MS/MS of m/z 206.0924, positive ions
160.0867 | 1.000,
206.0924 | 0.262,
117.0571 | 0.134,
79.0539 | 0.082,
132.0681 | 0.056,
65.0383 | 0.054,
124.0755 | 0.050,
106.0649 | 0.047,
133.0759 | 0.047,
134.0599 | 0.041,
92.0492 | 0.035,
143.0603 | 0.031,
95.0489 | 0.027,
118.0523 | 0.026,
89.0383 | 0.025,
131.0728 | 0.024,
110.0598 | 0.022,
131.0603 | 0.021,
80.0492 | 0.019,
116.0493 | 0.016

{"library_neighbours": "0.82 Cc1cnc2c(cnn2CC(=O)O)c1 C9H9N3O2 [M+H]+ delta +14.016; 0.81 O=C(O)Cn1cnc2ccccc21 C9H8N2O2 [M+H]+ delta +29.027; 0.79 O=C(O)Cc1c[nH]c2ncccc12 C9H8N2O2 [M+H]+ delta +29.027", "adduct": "[M+H]+", "candidate_formulas": "C10H11N3O2 (0.0 ppm), C5H12ClN7 (+4.2 ppm)", "formula": "C10H11N3O2", "fragments": "160.0867 C9H10N3+, 143.0603 C9H7N2+", "smiles": "Cc1cnc2c(c1)c(C)nn2CC(=O)O", "instrument": "Orbitrap ID-X", "collision_energy": "merged NCE 20/30/45/60"}
